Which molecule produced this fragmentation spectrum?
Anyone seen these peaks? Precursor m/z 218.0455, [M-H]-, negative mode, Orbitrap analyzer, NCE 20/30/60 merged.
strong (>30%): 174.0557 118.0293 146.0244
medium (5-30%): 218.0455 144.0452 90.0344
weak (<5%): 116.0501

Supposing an [M-H]- ion, M works out to 218.0455 + 1.0073 = 219.0528 Da.
5 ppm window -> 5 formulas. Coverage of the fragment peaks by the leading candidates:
C9H11F2NOS -0.8 ppm, 34%
C11H9NO4 -1.7 ppm, 100%
C6H10ClN5O2 +2.2 ppm, 2%
C6H9F4NO3 +4.2 ppm, 0%
C12H10FNS +4.5 ppm, 3%
Fragment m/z 174.0557 (C10H8NO2-) is derivable from C11H9NO4 only; C9H11F2NOS lacks the atoms for it.
C11H9NO4 explains the most fragment signal, so it is taken as the formula (-1.7 ppm, 8 rings plus double bonds).
Proposed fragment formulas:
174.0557 C10H8NO2-, loss of carbon dioxide (CO2)
146.0244 C8H4NO2-, loss of C3H4O2
144.0452 C9H6NO-, loss of C2H2O3
118.0293 C7H4NO-, loss of C4H4O3
Match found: C11H9NO4 / O=C(O)c1cc2cc3c(cc2[nH]1)OCCO3
